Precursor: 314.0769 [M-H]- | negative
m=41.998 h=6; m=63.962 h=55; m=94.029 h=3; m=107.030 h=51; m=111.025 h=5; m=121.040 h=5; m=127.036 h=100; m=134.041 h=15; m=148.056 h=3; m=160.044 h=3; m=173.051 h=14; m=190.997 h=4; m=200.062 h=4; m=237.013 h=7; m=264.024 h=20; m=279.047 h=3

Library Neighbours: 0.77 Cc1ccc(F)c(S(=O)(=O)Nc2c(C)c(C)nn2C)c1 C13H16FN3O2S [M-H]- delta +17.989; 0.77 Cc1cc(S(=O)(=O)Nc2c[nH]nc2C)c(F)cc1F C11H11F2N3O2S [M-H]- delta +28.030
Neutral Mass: 315.0853
Formula: C13H15F2N3O2S
Precursor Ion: C13H14F2N3O2S-
Groups: sulfonamide, benzene ring, pyrazole, aryl fluoride
Smiles: CCc1nn(C)cc1NS(=O)(=O)c1cc(C)c(F)cc1F
Instrument: Orbitrap ID-X
Collision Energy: 60% (normalized)
